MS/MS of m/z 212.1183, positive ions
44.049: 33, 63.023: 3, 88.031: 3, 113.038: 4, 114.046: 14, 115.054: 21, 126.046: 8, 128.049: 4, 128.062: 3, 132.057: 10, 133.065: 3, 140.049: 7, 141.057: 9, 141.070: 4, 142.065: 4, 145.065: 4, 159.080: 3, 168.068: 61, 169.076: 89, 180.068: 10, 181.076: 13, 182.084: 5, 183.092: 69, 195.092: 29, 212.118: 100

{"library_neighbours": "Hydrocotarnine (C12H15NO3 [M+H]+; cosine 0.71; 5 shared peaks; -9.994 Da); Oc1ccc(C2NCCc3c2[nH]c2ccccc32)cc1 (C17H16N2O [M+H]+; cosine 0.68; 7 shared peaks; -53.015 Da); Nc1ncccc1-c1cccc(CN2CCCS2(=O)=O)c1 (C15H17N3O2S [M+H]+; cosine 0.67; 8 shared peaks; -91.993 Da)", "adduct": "[M+H]+", "formula": "C13H13N3", "fragments": "183.092 C12H11N2+; 169.076 C11H9N2+; 168.068 C11H8N2+", "class": "Benzazepines", "smiles": "c1cnc2cc3c(cc2n1)C1CNCC3C1", "name": "Varenicline", "instrument": "Orbitrap ID-X, MSn scans merged into one pseudo-MS2", "collision_energy": "NCE 20/40/45/60 merged"}
